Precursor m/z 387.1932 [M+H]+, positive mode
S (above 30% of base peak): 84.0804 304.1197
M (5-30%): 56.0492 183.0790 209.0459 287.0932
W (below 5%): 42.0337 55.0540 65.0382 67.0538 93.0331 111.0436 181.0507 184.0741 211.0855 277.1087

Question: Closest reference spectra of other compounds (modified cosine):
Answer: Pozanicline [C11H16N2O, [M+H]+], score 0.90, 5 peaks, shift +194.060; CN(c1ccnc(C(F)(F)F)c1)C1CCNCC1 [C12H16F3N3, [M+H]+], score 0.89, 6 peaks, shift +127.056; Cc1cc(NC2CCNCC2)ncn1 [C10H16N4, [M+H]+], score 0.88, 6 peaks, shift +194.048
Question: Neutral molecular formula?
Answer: C22H22N6O
Question: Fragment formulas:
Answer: 304.1197 C17H14N5O+; 287.0932 C17H11N4O+; 277.1087 C16H13N4O+; 209.0459 C11H5N4O+; 184.0741 C10H8N4+; 84.0804 C5H10N+; 56.0492 C3H6N+; 55.0540 C4H7+
Question: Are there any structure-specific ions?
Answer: 84.0804 = tetrahydropyridinium (piperidine type)
Question: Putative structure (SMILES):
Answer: c1(Oc2ccc(-c3nn(C4CCCNC4)c4ncnc(N)c34)cc2)ccccc1
Question: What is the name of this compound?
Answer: Btk inhibitor 1
Question: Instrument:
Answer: Orbitrap ID-X
Question: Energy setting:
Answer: 60% (normalized)
